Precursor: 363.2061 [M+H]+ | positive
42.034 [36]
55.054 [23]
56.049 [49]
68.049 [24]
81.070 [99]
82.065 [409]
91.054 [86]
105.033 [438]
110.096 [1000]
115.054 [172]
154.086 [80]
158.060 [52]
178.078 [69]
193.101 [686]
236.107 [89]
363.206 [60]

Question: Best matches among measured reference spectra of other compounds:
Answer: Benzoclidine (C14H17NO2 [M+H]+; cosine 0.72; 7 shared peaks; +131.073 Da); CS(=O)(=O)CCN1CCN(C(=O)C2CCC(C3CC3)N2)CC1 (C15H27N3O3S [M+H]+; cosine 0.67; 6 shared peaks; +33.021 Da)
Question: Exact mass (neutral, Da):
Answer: 362.1994
Question: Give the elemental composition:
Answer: C23H26N2O2
Question: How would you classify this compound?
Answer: 1-phenyltetrahydroisoquinolines
Question: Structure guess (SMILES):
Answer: O=C(OC1CN2CCC1CC2)N1CCc2ccccc2C1c1ccccc1
Question: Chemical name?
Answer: Solifenacin
Question: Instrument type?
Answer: Orbitrap ID-X
Question: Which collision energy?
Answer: 45% (normalized)
